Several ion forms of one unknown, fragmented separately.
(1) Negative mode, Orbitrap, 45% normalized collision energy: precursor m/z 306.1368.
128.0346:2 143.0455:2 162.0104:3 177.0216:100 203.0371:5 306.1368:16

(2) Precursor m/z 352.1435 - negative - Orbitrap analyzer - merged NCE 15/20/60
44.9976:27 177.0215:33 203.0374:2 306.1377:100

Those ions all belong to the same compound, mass 307.1441 from 306.1368 as [M-H]-; 307.1453 from 352.1435 as [M+HCOO]-.
1. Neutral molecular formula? C16H22ClN3O
2. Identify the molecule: Cletoquine
3. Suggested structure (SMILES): CC(CCCNCCO)Nc1ccnc2cc(Cl)ccc12
